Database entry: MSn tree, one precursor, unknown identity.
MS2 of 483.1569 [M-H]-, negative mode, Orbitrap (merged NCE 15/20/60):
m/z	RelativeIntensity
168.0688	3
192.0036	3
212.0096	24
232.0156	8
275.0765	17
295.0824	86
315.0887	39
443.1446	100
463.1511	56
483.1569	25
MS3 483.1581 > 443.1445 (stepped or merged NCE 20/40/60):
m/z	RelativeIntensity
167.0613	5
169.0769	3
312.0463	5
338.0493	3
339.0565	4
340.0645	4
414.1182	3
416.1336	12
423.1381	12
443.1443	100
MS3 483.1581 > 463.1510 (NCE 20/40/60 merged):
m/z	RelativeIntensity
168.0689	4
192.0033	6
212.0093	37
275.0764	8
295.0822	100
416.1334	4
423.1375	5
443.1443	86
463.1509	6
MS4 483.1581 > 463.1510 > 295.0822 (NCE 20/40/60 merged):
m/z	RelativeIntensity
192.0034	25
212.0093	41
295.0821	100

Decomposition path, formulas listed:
C24H22F3N6S- -(F2H2)-> C24H20FN6S-
C24H22F3N6S- -(FH)-> C24H21F2N6S- -(C11H8N2)-> C13H13F2N4S-
FORMULA: C24H23F3N6S
SMILES: c12cc(CC(F)(F)F)sc1ncnc2NC1CCN(Cc2ccc3[nH]c(C#N)cc3c2C)CC1
